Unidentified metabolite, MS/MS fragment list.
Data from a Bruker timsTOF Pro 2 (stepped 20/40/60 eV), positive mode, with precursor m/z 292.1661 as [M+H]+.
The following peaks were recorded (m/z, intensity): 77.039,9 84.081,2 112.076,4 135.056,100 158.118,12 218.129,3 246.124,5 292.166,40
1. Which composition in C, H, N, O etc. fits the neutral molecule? C15H21N3O3
2. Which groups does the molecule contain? ester, amide, piperidine, pyrazole
3. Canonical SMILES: CCOC(=O)C1CCN(C(=O)c2n[nH]c3c2CCC3)CC1
